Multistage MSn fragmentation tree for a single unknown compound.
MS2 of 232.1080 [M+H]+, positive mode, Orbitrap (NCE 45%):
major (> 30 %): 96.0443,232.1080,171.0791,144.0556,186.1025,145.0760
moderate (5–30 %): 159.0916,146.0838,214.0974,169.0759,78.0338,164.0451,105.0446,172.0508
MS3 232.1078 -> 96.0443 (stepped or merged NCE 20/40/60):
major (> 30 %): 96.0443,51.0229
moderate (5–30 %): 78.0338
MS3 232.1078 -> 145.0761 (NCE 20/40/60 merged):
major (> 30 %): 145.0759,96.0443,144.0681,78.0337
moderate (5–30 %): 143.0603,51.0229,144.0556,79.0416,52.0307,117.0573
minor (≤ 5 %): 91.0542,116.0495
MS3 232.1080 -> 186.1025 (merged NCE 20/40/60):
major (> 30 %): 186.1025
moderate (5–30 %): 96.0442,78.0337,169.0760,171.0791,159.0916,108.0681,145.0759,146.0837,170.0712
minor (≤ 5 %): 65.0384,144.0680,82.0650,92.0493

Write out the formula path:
C12H14N3O2+ -(CH2O2)-> C11H12N3+
Formula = C12H13N3O2
Smiles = CC(C)c1cc(C(=O)O)nn1-c1ccccn1
